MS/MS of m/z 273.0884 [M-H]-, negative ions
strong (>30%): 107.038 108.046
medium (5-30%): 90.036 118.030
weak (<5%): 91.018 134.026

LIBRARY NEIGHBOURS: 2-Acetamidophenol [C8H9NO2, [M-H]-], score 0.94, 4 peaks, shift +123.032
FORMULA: C14H14N2O4
PRECURSOR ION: C14H13N2O4-
SMILES: CC(NC(=O)c1ccoc1)C(=O)Nc1ccccc1O
INSTRUMENT: Bruker timsTOF Pro 2
COLLISION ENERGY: 60 eV
CCS: 163.2
